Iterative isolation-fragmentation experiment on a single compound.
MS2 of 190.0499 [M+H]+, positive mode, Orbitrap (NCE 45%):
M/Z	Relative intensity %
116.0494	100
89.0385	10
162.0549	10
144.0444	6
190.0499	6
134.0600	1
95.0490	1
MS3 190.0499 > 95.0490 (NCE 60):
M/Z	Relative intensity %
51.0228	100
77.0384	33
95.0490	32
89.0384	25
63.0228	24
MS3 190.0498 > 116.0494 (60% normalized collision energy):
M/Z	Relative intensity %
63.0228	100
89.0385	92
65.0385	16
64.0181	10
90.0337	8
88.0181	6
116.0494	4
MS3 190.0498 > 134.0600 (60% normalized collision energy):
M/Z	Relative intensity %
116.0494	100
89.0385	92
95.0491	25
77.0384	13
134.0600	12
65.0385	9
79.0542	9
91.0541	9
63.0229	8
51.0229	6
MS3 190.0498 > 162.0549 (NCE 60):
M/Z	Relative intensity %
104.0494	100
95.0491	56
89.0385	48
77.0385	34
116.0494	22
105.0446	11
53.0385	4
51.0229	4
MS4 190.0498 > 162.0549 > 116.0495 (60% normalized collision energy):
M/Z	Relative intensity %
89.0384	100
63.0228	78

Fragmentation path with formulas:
C10H8NO3+ -(C2H2O3)-> C8H6N+
C10H8NO3+ -(C2O2)-> C8H8NO+
C10H8NO3+ -(CO)-> C9H8NO2+ -(CH2O2)-> C8H6N+
1. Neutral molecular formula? C10H7NO3
2. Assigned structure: O=C(O)c1coc(-c2ccccc2)n1
